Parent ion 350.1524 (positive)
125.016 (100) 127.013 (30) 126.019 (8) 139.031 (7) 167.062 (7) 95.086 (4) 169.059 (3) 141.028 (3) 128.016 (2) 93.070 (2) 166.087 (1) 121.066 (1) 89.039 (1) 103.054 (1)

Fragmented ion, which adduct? [M+H]+
Which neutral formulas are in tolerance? C19H24ClNO3 (+1.9 ppm), C17H26ClF2NS (+2.5 ppm), C14H21F6NO2 (-7.2 ppm); 62 CHNOPSFCl formulas within 10 ppm
Candidate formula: C19H24ClNO3
Elemental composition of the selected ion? C19H25ClNO3+
What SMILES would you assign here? CC(C)C(NC(=O)C1CC2(CC(C(=O)O)C2)C1)c1ccc(Cl)cc1
Which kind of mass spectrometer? Bruker timsTOF Pro 2
Collision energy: 40 eV
CCS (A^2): 189.7
